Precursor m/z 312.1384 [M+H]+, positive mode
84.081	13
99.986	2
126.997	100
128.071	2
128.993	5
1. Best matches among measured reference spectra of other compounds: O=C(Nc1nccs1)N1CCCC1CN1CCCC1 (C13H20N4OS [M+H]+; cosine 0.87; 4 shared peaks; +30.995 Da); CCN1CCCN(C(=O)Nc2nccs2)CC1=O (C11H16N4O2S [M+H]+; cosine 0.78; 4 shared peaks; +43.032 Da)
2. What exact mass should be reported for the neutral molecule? 311.1304
3. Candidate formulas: C14H21N3O3S (+2.4 ppm), C9H22ClN7OS (+5.2 ppm), C15H14FN7 (+5.3 ppm), C9H19F2N7OS (-9.2 ppm), C14H18FN3O4 (+9.6 ppm); 33 CHNOPSFCl formulas within 10 ppm
4. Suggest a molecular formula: C14H21N3O3S
5. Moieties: amide; piperidine; thiazole
6. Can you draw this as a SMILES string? CC(C)COC1CCN(C(=O)C(=O)Nc2nccs2)CC1
7. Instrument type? Bruker timsTOF Pro 2
8. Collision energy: 40 eV
9. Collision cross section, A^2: 177.2
